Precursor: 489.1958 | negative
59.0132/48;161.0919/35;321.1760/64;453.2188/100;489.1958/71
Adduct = [M+Cl]-
Neutral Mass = 454.2275
Formula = C17H34N4O10
Neutral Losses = ClH (hydrogen chloride) to 453.2188
Np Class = Carbohydrates > Polyols > Amino cyclitols
Smiles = NCC1OC(OC2C(N)CC(N)C(O)C2OC2OC(CO)C(O)C2O)C(N)C(O)C1O
Name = ribostamycin
Reported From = Streptomyces ribosidificus, Streptomyces fradiae
Instrument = Orbitrap ID-X
Collision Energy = merged NCE 20/30/60
